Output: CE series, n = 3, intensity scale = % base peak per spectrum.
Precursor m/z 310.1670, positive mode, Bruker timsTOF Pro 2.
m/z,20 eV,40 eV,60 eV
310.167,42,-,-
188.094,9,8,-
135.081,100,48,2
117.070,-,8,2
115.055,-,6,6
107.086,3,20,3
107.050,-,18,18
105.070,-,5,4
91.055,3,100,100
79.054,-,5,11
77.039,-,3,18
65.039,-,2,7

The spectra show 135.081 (C9H11O+) as the strongest signal at low energy, with 91.055 (C7H7+) taking its place at high energy.
Adduct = [M+H]+
Formula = C17H19N5O
Smiles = N(Cc1ccccc1OCC)c1ncnc2c1ncn2C1CC1
